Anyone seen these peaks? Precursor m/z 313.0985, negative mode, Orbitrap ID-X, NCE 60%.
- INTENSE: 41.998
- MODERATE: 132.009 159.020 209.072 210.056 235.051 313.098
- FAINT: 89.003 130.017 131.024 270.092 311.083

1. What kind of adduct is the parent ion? [M-H]-
2. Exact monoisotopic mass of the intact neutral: 314.1055
3. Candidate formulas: C9H19FN4O5S (-0.8 ppm), C20H14N2O2 (+0.8 ppm), C17H18ClF3 (+2.7 ppm), C11H23ClN2O4S (-3.0 ppm); 28 CHNOPSFCl formulas within 5 ppm
4. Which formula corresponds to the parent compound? C20H14N2O2
5. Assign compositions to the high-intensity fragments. 235.051 C14H7N2O2-; 209.072 C13H9N2O-; 159.020 C8H3N2O2-; 41.998 CNO-
6. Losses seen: C6H6 (benzene) to 235.051; C7H4O (a benzoyl unit) to 209.072
7. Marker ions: 41.998 = cyanate
8. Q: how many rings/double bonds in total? 15
9. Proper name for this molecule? N-(2-phenyl-1,3-benzoxazol-6-yl)benzamide
10. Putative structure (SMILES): O=C(Nc1ccc2nc(-c3ccccc3)oc2c1)c1ccccc1
